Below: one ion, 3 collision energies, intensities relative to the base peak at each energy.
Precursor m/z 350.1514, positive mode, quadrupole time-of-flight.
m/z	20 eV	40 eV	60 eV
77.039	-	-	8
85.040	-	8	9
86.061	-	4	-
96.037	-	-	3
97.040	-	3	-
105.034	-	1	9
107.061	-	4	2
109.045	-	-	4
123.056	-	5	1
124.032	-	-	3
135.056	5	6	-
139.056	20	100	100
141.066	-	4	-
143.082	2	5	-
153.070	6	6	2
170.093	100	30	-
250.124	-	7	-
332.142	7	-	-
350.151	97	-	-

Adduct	[M+H]+
Fragments	139.056 C8H8FO+
Formula	C17H20FN3O4
Smiles	n1cc(OC2COCC2NC(=O)CCc2ccc(OC)c(F)c2)c[nH]1
